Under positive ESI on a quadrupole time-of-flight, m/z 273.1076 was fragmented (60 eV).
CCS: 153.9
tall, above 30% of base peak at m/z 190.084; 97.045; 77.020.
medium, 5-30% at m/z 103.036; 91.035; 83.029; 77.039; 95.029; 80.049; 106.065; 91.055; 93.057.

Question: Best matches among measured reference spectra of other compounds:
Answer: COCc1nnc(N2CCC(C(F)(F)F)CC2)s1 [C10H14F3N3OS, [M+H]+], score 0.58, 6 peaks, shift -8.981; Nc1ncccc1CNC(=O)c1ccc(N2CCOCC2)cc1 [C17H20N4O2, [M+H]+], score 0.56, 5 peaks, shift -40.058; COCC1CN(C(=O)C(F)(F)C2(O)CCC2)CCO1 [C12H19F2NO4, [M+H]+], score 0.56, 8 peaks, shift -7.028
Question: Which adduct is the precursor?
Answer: [M+H]+
Question: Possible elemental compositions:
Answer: C10H11F3N6 (+2.2 ppm), C11H22ClFO2S (-3.6 ppm), C11H19ClF2O3 (+4.6 ppm), C10H19F2O4P (+5.2 ppm), C14H18ClFO2 (+8.8 ppm); 29 CHNOPSFCl formulas within 10 ppm
Question: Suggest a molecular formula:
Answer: C10H11F3N6
Question: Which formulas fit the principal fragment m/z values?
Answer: 103.036 C5H5F2+; 97.045 C6H6F+; 91.035 C4H5F2+; 83.029 C5H4F+; 77.020 C3H3F2+
Question: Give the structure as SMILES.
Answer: FC(F)(F)C1CCCN(c2ccc3nnnn3n2)C1
